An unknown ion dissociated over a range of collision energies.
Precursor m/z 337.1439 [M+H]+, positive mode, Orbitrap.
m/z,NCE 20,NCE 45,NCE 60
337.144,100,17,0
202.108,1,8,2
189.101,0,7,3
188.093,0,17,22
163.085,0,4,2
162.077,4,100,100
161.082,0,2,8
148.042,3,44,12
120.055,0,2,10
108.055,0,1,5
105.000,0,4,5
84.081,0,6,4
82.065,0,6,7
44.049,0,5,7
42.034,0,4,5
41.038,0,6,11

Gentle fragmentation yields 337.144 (C14H21N6O2S+) as the main ion, while stronger fragmentation makes 162.077 (C7H8N5+) the main ion.
Which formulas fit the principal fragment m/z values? 188.093 C9H10N5+, 162.077 C7H8N5+, 148.042 C5H10NO2S+, 41.038 C3H5+
State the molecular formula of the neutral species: C14H20N6O2S
Structure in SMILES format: Cc1cc(N2CC(CN(C)S(=O)(=O)C3CC3)C2)n2ncnc2n1
